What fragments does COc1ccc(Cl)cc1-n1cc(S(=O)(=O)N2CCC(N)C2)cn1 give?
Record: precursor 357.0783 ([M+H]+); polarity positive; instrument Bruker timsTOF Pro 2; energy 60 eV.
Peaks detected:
194.025 ; intensité 0.28 | 168.022 ; intensité 0.12 | 165.022 ; intensité 0.11 | 154.006 ; intensité 1.00 | 141.011 ; intensité 0.16 | 129.034 ; intensité 0.13 | 115.055 ; intensité 0.19
CCS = 190.6
